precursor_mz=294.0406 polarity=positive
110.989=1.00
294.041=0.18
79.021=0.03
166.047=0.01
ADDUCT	[M+H]+
CANDIDATE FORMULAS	C11H10F3NO3S (-0.1 ppm), C17H11NS2 (+0.1 ppm), C7H9F2N7S2 (+1.5 ppm); 27 CHNOPSFCl formulas within 5 ppm
FORMULA	C11H10F3NO3S
SMILES	N1(C(=O)c2cccs2)CCC(C(=O)O)(C(F)(F)F)C1
INSTRUMENT	Orbitrap ID-X
COLLISION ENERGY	NCE 20%
